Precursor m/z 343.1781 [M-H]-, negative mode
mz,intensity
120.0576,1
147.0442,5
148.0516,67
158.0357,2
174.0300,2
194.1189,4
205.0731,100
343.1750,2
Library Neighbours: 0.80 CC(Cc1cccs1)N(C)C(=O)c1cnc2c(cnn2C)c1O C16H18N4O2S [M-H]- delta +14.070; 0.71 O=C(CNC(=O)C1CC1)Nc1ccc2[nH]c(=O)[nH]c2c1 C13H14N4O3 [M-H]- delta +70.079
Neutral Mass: 344.1848
Formula: C18H24N4O3
Precursor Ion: C18H23N4O3-
Fragments: 205.0731 C9H9N4O2-, 194.1189 C11H16NO2-, 148.0516 C7H6N3O-
Smiles: O=C(CCC1CCCCC1)NCC(=O)Nc1ccc2[nH]c(=O)[nH]c2c1
Name: 3-cyclohexyl-N-{[(2-oxo-2,3-dihydro-1H-1,3-benzodiazol-5-yl)carbamoyl]methyl}propanamide
Instrument: Bruker timsTOF Pro 2
Collision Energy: 40 eV
Ccs: 195.0
